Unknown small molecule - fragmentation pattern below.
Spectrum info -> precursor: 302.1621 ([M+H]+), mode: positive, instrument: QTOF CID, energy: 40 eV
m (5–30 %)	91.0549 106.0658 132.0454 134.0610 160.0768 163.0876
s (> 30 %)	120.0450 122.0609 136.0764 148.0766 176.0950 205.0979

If [M+H]+ is correct, the neutral compound is 302.1621 - 1.0073 = 301.1548 Da.
The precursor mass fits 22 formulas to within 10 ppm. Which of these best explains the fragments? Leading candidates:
C15H19N5O2 +3.2 ppm, 100%
C12H23ClF3N3 +5.2 ppm, 85%
C10H20ClN9 +6.0 ppm, 91%
C10H17F2N9 -8.9 ppm, 92%
Unlike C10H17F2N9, C15H19N5O2 can explain m/z 205.0979, namely as C11H13N2O2+.
We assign C15H19N5O2, which fits the MS/MS peaks best (+3.2 ppm; RDBE = 9).
Fragment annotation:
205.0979 C11H13N2O2+, loss of C4H7N3
176.0950 C8H10N5+, loss of C7H10O2
163.0876 C9H11N2O+, loss of C6H9N3O
148.0766 C9H10NO+, loss of C6H10N4O
136.0764 C8H10NO+, loss of C7H10N4O
134.0610 C8H8NO+, loss of C7H12N4O
132.0454 C8H6NO+, loss of C7H14N4O
122.0609 C7H8NO+, loss of C8H12N4O
120.0450 C7H6NO+, loss of C8H14N4O
Which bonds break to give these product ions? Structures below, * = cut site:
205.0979 *C(=O)N1CCN(c2ccccc2O)CC1
Compound: CCn1nncc1C(=O)N1CCN(c2ccccc2O)CC1; Formula: C15H19N5O2
